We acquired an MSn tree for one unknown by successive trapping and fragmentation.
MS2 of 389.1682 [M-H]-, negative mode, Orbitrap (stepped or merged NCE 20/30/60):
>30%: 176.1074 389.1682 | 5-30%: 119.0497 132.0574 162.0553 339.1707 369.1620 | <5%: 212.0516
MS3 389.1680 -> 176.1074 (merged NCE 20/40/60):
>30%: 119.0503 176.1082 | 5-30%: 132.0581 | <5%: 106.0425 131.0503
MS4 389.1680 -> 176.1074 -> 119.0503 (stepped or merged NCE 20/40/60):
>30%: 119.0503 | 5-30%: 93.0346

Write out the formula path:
C21H23F2N2O3- -(C10H9F2NO2)-> C11H14NO- -(C3H7N)-> C8H7O-
Formula	C21H24F2N2O3
Smiles	CC(NC(=O)N1CCC(c2ccc(O)cc2)CC1)c1cccc(OC(F)F)c1
Name	N-{1-[3-(difluoromethoxy)phenyl]ethyl}-4-(4-hydroxyphenyl)piperidine-1-carboxamide
